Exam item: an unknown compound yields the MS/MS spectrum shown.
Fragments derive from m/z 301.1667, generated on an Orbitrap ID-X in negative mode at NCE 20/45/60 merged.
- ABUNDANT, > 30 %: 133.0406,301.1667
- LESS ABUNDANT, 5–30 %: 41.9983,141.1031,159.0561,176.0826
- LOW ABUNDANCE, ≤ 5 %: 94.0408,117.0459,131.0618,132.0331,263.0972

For [M-H]- the neutral molecule weighs 301.1667 + 1.0073 = 302.1740.
Against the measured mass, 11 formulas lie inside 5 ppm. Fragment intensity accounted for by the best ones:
C16H22N4O2 -1.0 ppm, 98%
C11H23ClN8 +1.8 ppm, 84%
C11H22F4N4O +3.3 ppm, 10%
C9H19FN10O +4.1 ppm, 93%
C13H23FN4O3 -4.8 ppm, 12%
The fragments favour C16H22N4O2 (-1.0 ppm; RDBE 8).
Annotated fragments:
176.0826 C9H10N3O-, loss of C7H11NO
159.0561 C9H7N2O-, loss of C7H14N2O
141.1031 C7H13N2O-, loss of C9H8N2O
133.0406 C7H5N2O-, loss of C9H16N2O
41.9983 CNO-, loss of C15H21N3O; cyanate
Substructure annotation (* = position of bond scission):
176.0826 *NCCn1c(=O)[nH]c2ccccc21
159.0561 *CCn1c(=O)[nH]c2ccccc21
141.1031 *NC(=O)CCC1CCNC1
133.0406 *n1c(=O)[nH]c2ccccc21
Output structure N1CCC(CCC(=O)NCCn2c(=O)[nH]c3ccccc32)C1, formula C16H22N4O2.
